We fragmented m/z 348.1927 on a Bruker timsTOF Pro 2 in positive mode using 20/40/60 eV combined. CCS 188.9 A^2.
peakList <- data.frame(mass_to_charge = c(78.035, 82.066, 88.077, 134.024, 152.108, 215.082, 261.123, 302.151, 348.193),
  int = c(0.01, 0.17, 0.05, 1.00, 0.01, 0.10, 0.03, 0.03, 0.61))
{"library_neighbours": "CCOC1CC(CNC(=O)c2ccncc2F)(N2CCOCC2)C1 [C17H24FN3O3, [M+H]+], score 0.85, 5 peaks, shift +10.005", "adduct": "[M+H]+", "candidate_formulas": "C11H25N9O2S (+0.7 ppm), C18H25N3O4 (+2.6 ppm), C18H28ClF2NO (+7.7 ppm); 35 CHNOPSFCl formulas within 10 ppm", "formula": "C18H25N3O4", "rdbe": "8", "groups": "amide; tertiary amine; nitrile; morpholine; furan", "smiles": "o1c(C#N)cc(C(=O)NCC2(N3CCOCC3)CC(OCC)C2)c1C"}
